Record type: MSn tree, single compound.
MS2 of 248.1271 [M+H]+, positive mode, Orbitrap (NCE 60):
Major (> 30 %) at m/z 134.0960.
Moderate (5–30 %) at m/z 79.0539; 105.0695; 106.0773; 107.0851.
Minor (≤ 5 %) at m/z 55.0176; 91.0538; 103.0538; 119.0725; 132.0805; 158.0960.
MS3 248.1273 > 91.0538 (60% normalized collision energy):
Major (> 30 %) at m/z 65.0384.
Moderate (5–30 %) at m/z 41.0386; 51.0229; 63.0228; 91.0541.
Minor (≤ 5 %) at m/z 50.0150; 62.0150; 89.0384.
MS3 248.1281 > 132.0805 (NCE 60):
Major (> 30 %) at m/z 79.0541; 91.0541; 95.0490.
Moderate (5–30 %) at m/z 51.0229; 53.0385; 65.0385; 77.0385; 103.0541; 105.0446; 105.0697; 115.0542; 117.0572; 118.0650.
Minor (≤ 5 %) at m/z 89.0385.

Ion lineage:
C14H18NO3+ -(C7H11NO3)-> C7H7+
C14H18NO3+ -(C5H8O3)-> C9H10N+
{"formula": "C14H17NO3", "smiles": "Cc1ccc(N2CC(C(=O)O)CCC2=O)cc1C"}
